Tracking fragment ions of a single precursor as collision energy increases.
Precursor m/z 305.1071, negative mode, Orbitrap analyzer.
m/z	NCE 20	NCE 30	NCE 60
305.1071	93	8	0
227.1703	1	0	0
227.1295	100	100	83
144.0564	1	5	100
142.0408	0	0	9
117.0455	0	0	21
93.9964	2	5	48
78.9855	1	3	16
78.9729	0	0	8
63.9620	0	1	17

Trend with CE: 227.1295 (C13H15N4-) dominant early, 144.0564 (C8H6N3-) dominant late.
Adduct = [M-H]-
Fragments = 227.1295 C13H15N4-, 144.0564 C8H6N3-, 93.9964 CH4NO2S-, 78.9855 CH3O2S-, 63.9620 O2S-
Formula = C14H18N4O2S
Smiles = CS(=O)(=O)N1CCC(CNc2ncnc3ccccc23)C1
